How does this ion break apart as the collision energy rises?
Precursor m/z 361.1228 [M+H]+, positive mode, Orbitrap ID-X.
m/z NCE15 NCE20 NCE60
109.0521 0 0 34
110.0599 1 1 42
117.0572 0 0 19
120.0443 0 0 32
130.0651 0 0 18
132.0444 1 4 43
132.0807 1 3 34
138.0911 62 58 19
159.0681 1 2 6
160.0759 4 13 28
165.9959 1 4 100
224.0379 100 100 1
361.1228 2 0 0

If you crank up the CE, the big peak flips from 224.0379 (C10H10NO3S+) to 165.9959 (C7H4NO2S+).
1. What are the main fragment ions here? 224.0379 C10H10NO3S+, 165.9959 C7H4NO2S+, 138.0911 C8H12NO+, 132.0444 C8H6NO+, 130.0651 C9H8N+, 120.0443 C7H6NO+, 117.0572 C8H7N+, 110.0599 C6H8NO+
2. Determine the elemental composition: C18H20N2O4S
3. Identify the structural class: Anilides
4. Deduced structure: CCOc1ccccc1NC(=O)c1ccccc1NS(=O)(=O)C1CC1
